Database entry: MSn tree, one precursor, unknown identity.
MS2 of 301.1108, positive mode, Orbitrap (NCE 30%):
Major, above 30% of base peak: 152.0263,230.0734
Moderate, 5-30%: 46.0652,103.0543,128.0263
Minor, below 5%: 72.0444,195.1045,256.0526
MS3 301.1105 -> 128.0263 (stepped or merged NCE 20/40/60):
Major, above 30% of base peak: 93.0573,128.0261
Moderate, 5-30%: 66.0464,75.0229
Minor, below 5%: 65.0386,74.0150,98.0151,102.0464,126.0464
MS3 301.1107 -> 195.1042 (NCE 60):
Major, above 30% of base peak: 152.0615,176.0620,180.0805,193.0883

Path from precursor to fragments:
C17H18ClN2O+ -(C11H11NO)-> C6H7ClN+
C17H18ClN2O+ -(C3H5ClNO)-> C14H13N+
1. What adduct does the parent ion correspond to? [M+H]+
2. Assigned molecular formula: C17H17ClN2O
3. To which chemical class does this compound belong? Organoheterocyclic compounds > Benzoxazines
4. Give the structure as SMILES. CCN=C1Nc2ccc(Cl)cc2C(C)(c2ccccc2)O1
